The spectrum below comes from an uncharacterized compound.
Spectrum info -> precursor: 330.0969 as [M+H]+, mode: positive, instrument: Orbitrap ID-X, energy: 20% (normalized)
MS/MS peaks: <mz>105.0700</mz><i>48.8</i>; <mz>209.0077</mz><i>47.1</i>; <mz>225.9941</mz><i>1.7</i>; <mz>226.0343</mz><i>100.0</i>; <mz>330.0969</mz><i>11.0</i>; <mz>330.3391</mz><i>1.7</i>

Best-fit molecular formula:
C18H16FNO2S
Groups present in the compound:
amide; methoxy; benzene ring; thiophene; aryl fluoride
SMILES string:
CC(NC(=O)c1sc2cccc(F)c2c1OC)c1ccccc1
What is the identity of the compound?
4-fluoro-3-methoxy-N-(1-phenylethyl)-1-benzothiophene-2-carboxamide
